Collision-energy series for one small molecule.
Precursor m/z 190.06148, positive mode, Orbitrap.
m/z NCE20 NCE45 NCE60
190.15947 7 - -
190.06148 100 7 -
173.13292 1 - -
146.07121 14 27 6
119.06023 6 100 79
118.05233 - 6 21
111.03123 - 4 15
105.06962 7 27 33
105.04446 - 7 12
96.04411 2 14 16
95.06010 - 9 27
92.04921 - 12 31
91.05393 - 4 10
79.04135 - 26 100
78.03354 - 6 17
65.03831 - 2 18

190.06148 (C9H8N3O2+) dominates at low energy and 79.04135 (C5H5N+) at high energy.
Adduct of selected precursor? [M+H]+
What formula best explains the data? C9H7N3O2
Give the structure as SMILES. O=C(O)c1ccn(-c2ccncc2)n1
